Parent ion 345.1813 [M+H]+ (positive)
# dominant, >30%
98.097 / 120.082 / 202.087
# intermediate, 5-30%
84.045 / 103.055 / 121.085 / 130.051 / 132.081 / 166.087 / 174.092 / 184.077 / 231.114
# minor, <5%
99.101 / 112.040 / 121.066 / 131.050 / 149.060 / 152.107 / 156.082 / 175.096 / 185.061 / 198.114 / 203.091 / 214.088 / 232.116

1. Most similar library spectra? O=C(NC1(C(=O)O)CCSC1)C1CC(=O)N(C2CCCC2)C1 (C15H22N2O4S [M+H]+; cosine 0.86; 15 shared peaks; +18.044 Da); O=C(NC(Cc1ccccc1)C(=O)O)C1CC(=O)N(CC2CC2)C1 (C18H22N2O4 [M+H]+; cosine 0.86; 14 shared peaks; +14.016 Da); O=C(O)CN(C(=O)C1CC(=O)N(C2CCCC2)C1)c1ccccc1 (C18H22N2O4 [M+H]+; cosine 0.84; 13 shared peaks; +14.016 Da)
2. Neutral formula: C19H24N2O4
3. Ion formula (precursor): C19H25N2O4+
4. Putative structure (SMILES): O=C(NC(Cc1ccccc1)C(=O)O)C1CC(=O)N(C2CCCC2)C1
5. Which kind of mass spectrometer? Bruker timsTOF Pro 2
6. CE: 40 eV
7. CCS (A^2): 181.8
